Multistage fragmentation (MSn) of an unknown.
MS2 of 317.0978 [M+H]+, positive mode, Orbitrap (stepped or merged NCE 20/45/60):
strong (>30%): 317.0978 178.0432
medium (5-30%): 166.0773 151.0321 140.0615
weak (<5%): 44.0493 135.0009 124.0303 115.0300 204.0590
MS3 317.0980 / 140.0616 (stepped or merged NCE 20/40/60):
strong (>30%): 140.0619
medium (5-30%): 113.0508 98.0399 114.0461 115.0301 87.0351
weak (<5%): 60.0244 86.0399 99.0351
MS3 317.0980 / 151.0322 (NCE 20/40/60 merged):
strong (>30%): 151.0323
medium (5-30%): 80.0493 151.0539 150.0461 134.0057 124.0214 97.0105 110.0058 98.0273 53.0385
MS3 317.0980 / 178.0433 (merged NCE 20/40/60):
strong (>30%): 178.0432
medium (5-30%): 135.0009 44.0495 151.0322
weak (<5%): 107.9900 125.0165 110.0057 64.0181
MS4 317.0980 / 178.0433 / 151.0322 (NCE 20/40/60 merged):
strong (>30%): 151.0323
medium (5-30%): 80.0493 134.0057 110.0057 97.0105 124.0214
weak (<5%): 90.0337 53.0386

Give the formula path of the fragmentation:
C14H14FN6S+, minus C8H7N3S gives C6H7FN3+
C14H14FN6S+, minus C6H6FN3 gives C8H8N3S+, minus CHN gives C7H7N2S+
What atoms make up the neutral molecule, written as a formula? C14H13FN6S
Best-matching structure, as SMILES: Fc1cnc(N2CCN(c3ncnc4sccc34)CC2)nc1
